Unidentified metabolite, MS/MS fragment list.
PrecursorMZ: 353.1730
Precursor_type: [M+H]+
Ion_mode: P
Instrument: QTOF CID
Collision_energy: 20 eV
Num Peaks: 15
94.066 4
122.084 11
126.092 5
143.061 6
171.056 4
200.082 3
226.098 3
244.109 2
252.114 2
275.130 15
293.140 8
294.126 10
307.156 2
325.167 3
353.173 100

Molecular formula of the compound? C18H20N6O2. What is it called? 2-[(3S,4S)-3-methoxy-4-(1-methyl-1H-1,2,3-triazol-4-yl)pyrrolidine-1-carbonyl]-4-(1H-pyrrol-1-yl)pyridine. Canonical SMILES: COC1CN(C(=O)c2cc(-n3cccc3)ccn2)CC1c1cn(C)nn1.
